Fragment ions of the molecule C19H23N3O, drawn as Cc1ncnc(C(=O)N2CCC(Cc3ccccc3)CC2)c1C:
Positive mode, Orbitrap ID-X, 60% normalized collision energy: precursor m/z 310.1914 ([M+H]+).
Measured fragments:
s 30-100%: 66.0334 [C4H4N+], 107.0600 [C6H7N2+], 109.0757 [C6H9N2+] | m 5-30%: 80.0490 [C5H6N+], 91.0538 [C7H7+], 82.0647 [C5H8N+], 53.0383 [C4H5+], 174.1277 [C12H16N+]
